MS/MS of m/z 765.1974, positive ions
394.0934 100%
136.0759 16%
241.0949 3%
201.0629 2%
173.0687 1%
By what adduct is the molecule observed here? [2M+Na]+. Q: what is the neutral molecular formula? C19H18ClN3O3. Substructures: amide, benzene ring, pyridine, aryl chloride. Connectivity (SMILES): CCn1cccc(CNC(=O)c2c(-c3ccccc3Cl)noc2C)c1=O. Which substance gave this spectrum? 3-(2-chlorophenyl)-N-[(1-ethyl-2-oxo-1,2-dihydropyridin-3-yl)methyl]-5-methyl-1,2-oxazole-4-carboxamide. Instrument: Bruker timsTOF Pro 2. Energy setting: 60 eV. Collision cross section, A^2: 255.9.
